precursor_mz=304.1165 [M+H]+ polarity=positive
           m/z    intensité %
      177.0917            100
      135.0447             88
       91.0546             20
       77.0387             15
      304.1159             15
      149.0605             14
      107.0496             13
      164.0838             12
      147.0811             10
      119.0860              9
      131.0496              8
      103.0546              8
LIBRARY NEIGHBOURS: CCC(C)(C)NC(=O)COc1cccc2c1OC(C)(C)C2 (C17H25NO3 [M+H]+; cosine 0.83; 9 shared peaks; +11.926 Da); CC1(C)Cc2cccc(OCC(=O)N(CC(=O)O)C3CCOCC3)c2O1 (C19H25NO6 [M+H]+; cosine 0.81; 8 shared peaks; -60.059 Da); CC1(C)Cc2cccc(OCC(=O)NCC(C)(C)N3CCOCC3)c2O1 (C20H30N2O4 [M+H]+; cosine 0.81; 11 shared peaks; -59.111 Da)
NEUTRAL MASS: 303.1082
FORMULA: C14H16F3NO3
FRAGMENTS: 131.0496 C9H7O+; 119.0860 C9H11+; 107.0496 C7H7O+; 91.0546 C7H7+; 77.0387 C6H5+
SMILES: c1cc2c(c(OCC(=O)NCC(F)(F)F)c1)OC(C)(C)C2
INSTRUMENT: Bruker timsTOF Pro 2
COLLISION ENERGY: stepped 20/40/60 eV
CCS: 165.0
